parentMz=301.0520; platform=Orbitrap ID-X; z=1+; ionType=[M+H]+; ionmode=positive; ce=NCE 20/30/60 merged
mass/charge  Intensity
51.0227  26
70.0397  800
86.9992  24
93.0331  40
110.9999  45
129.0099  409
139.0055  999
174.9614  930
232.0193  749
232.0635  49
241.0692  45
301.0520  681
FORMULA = C11H13ClN4O2S
NAME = 4-Chloro-N-(2-[1,2,4]triazol-1-yl-propyl)-benzenesulfonamide
SMILES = CC(CNS(=O)(=O)c1ccc(Cl)cc1)n1cncn1
